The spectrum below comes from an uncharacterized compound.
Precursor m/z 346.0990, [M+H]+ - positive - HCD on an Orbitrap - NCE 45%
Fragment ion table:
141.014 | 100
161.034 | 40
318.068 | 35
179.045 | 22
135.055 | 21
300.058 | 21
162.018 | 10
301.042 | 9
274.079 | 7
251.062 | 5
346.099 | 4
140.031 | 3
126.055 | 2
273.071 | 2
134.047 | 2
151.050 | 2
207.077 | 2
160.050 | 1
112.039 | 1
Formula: C17H13F2N3O3
Smiles: CCOC(=O)c1cnn2ccc(NC(=O)c3c(F)cccc3F)cc12
